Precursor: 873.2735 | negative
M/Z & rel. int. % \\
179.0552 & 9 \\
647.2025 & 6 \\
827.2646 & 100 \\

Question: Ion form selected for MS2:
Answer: [M+HCOO]-
Question: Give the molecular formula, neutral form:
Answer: C30H52O26
Question: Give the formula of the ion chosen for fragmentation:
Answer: C31H53O28-
Question: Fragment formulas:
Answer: 827.2646 C30H51O26-; 647.2025 C24H39O20-
Question: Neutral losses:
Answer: CH2O2 (formic acid from the adduct) to 827.2646
Question: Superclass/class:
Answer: Carbohydrates and carbohydrate conjugates
Question: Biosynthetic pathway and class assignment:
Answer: Carbohydrates > Saccharides > Polysaccharides
Question: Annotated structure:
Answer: OCC1OC(OC2(COC3(COC4(COC5(CO)OC(CO)C(O)C5O)OC(CO)C(O)C4O)OC(CO)C(O)C3O)OC(CO)C(O)C2O)C(O)C(O)C1O
Question: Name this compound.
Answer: 1F-Fructofuranosylnystose
Question: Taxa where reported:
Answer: Saussurea costus, Allium cepa
Question: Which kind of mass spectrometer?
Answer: Orbitrap ID-X
Question: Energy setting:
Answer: NCE 20
